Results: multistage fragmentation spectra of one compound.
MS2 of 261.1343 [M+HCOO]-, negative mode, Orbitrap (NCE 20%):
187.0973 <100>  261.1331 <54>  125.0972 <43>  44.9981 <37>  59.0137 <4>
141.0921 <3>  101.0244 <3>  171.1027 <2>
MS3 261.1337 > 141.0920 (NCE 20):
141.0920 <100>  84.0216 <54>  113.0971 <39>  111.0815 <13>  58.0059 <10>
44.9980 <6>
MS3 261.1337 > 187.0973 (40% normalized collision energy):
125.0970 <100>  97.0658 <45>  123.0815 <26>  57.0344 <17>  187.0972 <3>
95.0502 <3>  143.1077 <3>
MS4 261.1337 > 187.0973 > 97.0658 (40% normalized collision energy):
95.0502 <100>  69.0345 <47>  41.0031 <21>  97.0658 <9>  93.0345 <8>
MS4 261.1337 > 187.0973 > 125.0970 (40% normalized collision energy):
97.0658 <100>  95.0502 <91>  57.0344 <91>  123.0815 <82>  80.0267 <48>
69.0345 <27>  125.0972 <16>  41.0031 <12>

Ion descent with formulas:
C12H21O6- -(C4H8O4)-> C8H13O2-
C12H21O6- -(C3H6O2)-> C9H15O4- -(C3H6O3)-> C6H9O-
C12H21O6- -(C3H6O2)-> C9H15O4- -(CH2O3)-> C8H13O-
{"formula": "C11H20O4", "smiles": "CCCCCC(O)C1CC(CO)OC1=O"}
